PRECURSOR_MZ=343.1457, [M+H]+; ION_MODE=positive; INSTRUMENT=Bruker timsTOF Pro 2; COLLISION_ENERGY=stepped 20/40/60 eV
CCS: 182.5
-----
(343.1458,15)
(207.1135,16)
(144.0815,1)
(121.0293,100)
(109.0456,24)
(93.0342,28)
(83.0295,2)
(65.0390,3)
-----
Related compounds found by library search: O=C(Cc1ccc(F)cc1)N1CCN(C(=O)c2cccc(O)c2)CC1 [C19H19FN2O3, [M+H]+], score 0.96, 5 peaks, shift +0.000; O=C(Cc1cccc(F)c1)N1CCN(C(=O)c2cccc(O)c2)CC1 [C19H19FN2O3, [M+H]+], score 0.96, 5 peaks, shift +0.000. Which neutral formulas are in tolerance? C10H22N4O9 (-0.7 ppm), C19H19FN2O3 (+1.3 ppm), C17H24FO4P (-3.5 ppm), C15H25ClF2O4 (-7.4 ppm); 64 CHNOPSFCl formulas within 10 ppm. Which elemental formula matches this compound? C19H19FN2O3. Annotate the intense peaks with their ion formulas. 109.0456 C7H6F+, 65.0390 C5H5+. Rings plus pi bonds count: 11. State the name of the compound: 2-(2-fluorophenyl)-1-[4-(3-hydroxybenzoyl)piperazin-1-yl]ethan-1-one. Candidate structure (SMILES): O=C(Cc1ccccc1F)N1CCN(C(=O)c2cccc(O)c2)CC1.
